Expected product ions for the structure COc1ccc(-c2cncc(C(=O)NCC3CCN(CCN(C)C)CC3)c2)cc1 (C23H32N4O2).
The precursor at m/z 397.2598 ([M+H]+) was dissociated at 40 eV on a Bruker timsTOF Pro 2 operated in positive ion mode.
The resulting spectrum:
- 72.0812 (64)
- 124.1125 (111)
- 184.0767 (139)
- 212.0716 (480)
- 295.1452 (36)
- 309.1606 (89)
- 352.2036 (1000)
Collision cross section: 208.5
